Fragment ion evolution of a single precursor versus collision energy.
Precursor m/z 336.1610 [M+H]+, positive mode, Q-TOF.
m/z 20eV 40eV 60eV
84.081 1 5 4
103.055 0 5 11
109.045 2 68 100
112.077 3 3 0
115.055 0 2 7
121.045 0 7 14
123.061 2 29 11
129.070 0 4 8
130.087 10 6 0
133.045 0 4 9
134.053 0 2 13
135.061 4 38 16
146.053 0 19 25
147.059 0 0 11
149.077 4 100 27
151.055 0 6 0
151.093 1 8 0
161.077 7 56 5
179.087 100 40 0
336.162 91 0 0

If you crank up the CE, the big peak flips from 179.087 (C11H12FO+) to 109.045 (C7H6F+).
Question: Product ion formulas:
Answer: 179.087 C11H12FO+; 161.077 C11H10F+; 149.077 C10H10F+; 146.053 C10H7F+; 135.061 C9H8F+; 134.053 C9H7F+; 130.087 C6H12NO2+; 123.061 C8H8F+
Question: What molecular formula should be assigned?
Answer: C18H22FNO4
Question: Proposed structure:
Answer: CC1(C(=O)O)CCN(C(=O)C2(c3cccc(F)c3)CCOCC2)C1
